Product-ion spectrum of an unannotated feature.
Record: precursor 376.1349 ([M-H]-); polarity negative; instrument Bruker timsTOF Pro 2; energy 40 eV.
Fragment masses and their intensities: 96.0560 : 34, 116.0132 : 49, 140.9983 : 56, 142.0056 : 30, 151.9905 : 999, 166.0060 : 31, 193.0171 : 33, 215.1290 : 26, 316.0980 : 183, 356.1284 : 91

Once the [M-H]- adduct is accounted for, M = 376.1349 + 1.0073 = 377.1422 Da.
Mass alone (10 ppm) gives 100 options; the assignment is C18H21ClFN5O, error +0.8 ppm, RDBE 10.
Interpreting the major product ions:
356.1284 C18H19ClN5O-, loss of hydrogen fluoride (FH)
316.0980 C15H15ClN5O-, loss of C3H5F
193.0171 C9H6ClN2O-, loss of C9H14FN3
166.0060 C8H5ClNO-, loss of C10H15FN4
151.9905 C7H3ClNO-, loss of C11H17FN4
116.0132 C7H2NO-, loss of C11H18ClFN4
96.0560 C4H6N3-, loss of C14H14ClFN2O
This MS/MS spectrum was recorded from C(=O)(CN1CCCC(c2nncn2C2CC2)C1)Nc1cc(Cl)ccc1F, which has the formula C18H21ClFN5O.
